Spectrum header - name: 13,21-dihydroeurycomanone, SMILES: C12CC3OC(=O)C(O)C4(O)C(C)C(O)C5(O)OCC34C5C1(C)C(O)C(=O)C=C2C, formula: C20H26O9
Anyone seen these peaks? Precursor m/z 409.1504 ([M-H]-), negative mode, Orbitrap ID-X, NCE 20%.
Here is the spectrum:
+++ (>30%): 289.1435, 317.1382, 361.1282
++ (5-30%): 277.1068, 391.1390
+ (<5%): 137.0603, 167.0705, 271.1328, 299.1279, 365.1599, 409.1495
